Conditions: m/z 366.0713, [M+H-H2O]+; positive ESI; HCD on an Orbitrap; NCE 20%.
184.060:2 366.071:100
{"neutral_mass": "383.0751", "candidate_formulas": "C12H14FN9OS2 (-0.2 ppm), C16H15F2N3O4S (-1.4 ppm), C10H15ClFN7O6 (-2.7 ppm); 83 CHNOPSFCl formulas within 5 ppm", "formula": "C16H15F2N3O4S", "name": "pantoprazole", "smiles": "COc1ccnc(C[S+]([O-])c2nc3ccc(OC(F)F)cc3[nH]2)c1OC"}
